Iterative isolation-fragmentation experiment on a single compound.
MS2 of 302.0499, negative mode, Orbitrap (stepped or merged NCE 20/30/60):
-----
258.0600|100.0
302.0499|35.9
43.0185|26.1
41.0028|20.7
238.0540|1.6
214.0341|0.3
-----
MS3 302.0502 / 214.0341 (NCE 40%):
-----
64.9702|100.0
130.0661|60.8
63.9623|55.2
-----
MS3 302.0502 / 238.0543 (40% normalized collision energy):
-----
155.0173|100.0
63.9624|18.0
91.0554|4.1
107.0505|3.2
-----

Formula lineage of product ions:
C12H13FNO5S-, minus C3H4O3 gives C9H9FNO2S-
C12H13FNO5S-, minus CHFO2 gives C11H12NO3S-
{"adduct": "[M-H]-", "formula": "C12H14FNO5S", "smiles": "Cc1cccc(S(=O)(=O)N2CCOC(C(=O)O)C2)c1F"}
